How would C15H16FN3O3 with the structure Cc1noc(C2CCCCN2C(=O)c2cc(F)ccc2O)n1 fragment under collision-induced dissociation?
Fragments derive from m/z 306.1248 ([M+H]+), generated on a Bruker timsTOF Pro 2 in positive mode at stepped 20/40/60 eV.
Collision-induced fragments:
{83.0292=9% (C5H4F+), 84.0808=100% (C5H10N+), 111.0243=7% (C6H4FO+), 139.0196=33% (C7H4FO2+), 168.1139=22%, 222.0927=3% (C12H13FNO2+)}
Ion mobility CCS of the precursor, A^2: 166.8
